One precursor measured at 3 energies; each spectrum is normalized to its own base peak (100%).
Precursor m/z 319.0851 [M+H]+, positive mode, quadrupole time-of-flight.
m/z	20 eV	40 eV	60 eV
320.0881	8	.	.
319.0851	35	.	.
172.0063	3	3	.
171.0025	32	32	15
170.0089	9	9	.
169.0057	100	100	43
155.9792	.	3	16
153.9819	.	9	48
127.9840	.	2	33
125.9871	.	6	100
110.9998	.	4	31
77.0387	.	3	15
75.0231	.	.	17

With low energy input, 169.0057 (C8H6ClO2+) is the prominent product ion; with high energy input, 125.9871 (C6H3ClO+) is.
formula: C16H15ClN2O3
smiles: COc1cccc(Cl)c1C(=O)N1CC(C)Oc2ncccc21
